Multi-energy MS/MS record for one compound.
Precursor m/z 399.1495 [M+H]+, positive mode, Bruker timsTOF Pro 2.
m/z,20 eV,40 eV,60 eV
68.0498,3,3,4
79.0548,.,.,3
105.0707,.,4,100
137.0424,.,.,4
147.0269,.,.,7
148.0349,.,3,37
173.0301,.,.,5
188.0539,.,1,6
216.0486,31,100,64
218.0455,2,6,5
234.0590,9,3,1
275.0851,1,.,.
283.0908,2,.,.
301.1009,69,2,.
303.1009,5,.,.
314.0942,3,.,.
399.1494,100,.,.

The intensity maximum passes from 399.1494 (C20H23N4O3S+) at low energy to 105.0707 (C8H9+) at high energy.
1. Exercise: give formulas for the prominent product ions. 301.1009 C16H17N2O2S+, 216.0486 C12H10NOS+, 105.0707 C8H9+
2. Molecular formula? C20H22N4O3S
3. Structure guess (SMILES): CCc1nnc(C2CC(O)CN2C(=O)c2csc(Cc3ccc(C)cc3)n2)o1
